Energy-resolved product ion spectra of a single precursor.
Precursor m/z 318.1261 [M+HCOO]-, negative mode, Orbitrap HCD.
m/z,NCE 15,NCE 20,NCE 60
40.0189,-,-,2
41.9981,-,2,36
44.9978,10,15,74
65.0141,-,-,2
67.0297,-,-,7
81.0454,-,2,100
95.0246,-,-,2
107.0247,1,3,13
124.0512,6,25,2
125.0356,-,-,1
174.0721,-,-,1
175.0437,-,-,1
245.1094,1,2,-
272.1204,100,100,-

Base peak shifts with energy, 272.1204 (C15H15FN3O-) first, then 81.0454 (C4H5N2-) at the top of the ramp.
FRAGMENTS: 272.1204 C15H15FN3O-; 124.0512 C5H6N3O-; 107.0247 C5H3N2O-; 81.0454 C4H5N2-; 41.9981 CNO-
FORMULA: C15H16FN3O
SMILES: CC1(c2ccc(F)cc2)CC1NC(=O)Cc1ccn[nH]1
